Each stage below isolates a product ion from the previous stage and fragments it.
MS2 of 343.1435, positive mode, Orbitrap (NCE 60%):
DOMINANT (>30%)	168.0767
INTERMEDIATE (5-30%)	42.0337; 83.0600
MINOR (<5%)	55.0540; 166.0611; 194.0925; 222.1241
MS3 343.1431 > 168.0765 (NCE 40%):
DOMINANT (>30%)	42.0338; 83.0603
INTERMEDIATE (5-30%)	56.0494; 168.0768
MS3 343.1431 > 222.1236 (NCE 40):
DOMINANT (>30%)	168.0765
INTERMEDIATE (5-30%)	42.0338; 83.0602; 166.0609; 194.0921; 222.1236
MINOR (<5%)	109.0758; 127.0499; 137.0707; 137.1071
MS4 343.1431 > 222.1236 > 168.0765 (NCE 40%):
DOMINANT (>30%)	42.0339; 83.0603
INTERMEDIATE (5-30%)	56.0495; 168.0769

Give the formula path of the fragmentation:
C14H23N4O4S+ -(C7H13NO2S)-> C7H10N3O2+
C14H23N4O4S+ -(C3H7NO2S)-> C11H16N3O2+ -(C4H6)-> C7H10N3O2+
Precursor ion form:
[M+H]+
Best-fit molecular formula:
C14H22N4O4S
Structure, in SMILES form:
Cn1cc(N2CCC(NS(=O)(=O)C3CC3)CC2)c(=O)n(C)c1=O
